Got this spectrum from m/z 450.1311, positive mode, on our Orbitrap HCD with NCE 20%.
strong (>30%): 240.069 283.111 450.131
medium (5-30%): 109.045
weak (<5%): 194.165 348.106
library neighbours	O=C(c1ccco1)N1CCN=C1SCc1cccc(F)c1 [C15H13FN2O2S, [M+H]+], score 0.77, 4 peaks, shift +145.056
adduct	[M+H]+
neutral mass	449.1243
formula	C21H24FN3O3S2
smiles	CCN(CC)S(=O)(=O)c1ccc(C(=O)N2CCN=C2SCc2cccc(F)c2)cc1
